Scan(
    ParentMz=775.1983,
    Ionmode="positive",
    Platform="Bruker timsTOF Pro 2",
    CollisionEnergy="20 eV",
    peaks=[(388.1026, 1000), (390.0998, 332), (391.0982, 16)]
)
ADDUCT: [2M+H]+
FORMULA: C17H17ClF3N3O2
